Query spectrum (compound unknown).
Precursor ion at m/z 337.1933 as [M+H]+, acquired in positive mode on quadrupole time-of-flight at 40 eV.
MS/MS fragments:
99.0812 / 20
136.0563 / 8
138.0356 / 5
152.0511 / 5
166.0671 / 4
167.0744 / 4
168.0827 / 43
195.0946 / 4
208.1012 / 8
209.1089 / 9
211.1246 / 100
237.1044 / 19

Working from [M+H]+: M = 337.1933 - 1.0073 = 336.1860 Da.
Taking C18H25FN2O3 from the 33 candidates at 10 ppm (+3.3 ppm error, RDBE 7).
Peak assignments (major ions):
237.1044 C12H14FN2O2+, loss of C6H12O
211.1246 C11H16FN2O+, loss of C7H10O2
209.1089 C11H14FN2O+, loss of C7H12O2
168.0827 C9H11FNO+, loss of C9H15NO2
99.0812 C6H11O+, loss of C12H15FN2O2
Rough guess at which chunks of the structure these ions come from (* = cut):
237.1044 *C(=O)N1CCN(c2ccc(F)cc2OC)CC1
211.1246 *N1CCN(c2ccc(F)cc2OC)CC1
209.1089 *N1CCN(c2ccc(F)cc2OC)CC1
99.0812 *C1CCCOC1C
Structure: COc1cc(F)ccc1N1CCN(C(=O)C2CCCOC2C)CC1 (C18H25FN2O3).
